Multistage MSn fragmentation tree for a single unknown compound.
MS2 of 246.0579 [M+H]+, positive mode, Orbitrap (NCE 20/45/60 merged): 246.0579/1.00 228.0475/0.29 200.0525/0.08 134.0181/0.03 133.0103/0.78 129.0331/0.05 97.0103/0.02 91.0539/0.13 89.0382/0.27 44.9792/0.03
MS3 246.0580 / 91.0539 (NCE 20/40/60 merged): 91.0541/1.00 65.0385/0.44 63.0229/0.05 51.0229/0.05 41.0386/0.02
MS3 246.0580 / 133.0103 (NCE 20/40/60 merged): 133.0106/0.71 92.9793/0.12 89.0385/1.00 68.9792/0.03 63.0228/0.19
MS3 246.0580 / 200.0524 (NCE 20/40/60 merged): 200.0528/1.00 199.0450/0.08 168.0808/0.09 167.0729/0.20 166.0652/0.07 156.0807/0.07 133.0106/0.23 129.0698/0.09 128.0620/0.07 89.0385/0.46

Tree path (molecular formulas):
C13H12NO2S+, minus CH2O2 gives C12H10NS+
FORMULA: C13H11NO2S
SMILES: O=C(O)c1sc(C2CC2)nc1-c1ccccc1
